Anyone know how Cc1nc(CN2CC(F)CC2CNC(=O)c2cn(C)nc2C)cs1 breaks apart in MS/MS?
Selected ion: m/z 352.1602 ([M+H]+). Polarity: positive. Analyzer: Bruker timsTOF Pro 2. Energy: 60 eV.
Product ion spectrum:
70.995 163
82.029 25
112.022 192
123.056 999
